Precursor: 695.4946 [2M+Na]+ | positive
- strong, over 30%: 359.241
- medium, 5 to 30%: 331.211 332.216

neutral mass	336.2525
formula	C18H32N4O2
smiles	CCc1nn(C)c(OC)c1CNC(=O)C(C(C)C)N1CCCCC1
instrument	Bruker timsTOF Pro 2
collision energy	20 eV
ccs	268.0
